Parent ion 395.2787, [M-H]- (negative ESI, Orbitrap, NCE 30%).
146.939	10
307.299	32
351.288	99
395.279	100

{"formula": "C23H40O5", "fragments": "351.288 C22H39O3-, 307.299 C21H39O-", "class": "Prenol lipids / Diterpenoids", "smiles": "CCC(C)CC(C)CC(CO)CC(C)C=C(C)C=C(CC(C)C(=O)O)C(=O)O", "name": "Radiclonic acid"}
